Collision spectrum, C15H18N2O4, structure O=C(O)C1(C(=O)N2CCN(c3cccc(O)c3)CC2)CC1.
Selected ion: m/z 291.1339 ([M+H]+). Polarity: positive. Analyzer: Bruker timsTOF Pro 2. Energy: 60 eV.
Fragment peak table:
176.0945[244] (C10H12N2O+), 175.0865[132] (C10H11N2O+), 161.0716[255] (C9H9N2O+), 148.0755[192] (C9H10NO+), 136.0759[1000] (C8H10NO+), 135.0677[153] (C8H9NO+), 134.0600[493] (C8H8NO+), 122.0602[153] (C7H8NO+), 120.0457[257] (C7H6NO+), 109.0524[127] (C6H7NO+), 107.0496[142] (C7H7O+), 95.0131[461] (C5H3O2+), 94.0413[233] (C6H6O+), 93.0337[157] (C6H5O+), 91.0546[272].
Collision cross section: 165.1
